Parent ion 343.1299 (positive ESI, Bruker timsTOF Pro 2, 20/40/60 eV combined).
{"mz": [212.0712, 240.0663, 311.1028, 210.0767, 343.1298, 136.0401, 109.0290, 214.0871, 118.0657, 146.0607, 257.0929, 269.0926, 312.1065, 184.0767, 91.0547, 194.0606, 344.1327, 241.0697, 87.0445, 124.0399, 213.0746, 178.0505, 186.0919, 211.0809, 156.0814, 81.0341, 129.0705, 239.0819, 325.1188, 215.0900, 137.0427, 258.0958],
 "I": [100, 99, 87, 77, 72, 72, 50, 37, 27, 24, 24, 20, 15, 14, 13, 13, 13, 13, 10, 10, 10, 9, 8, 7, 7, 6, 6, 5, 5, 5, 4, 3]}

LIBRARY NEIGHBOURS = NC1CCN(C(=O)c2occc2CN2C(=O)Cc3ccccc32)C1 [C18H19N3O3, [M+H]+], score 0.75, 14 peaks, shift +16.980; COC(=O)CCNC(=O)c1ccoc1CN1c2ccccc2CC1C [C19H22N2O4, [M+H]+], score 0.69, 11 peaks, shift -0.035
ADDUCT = [M+H]+
NEUTRAL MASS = 342.1216
CANDIDATE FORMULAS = C12H24Cl2N4O3 (+0.2 ppm), C11H24ClN4O4P (+0.7 ppm), C18H18N2O5 (+3.1 ppm), C16H20F2N2O2S (+3.7 ppm), C11H15FN8O4 (+7.6 ppm); 73 CHNOPSFCl formulas within 10 ppm
FORMULA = C18H18N2O5
FRAGMENTS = 311.1028 C17H15N2O4+, 240.0663 C14H10NO3+, 212.0712 C13H10NO2+, 210.0767 C10H12NO4+, 136.0401 C7H6NO2+
SMILES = COC(=O)CCNC(=O)c1occc1CN1C(=O)Cc2ccccc21
